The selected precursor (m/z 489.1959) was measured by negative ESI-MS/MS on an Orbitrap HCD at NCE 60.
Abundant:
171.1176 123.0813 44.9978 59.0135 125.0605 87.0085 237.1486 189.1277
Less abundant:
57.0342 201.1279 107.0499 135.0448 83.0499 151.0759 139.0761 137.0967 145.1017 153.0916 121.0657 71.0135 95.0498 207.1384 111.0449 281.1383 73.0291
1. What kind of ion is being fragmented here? [M+HCOO]-
2. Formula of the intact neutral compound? C21H32O10
3. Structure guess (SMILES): CC(C=CC1(O)C2(C)COC1(C)CC(O)C2)=CC(=O)OC1OC(CO)C(O)C(O)C1O
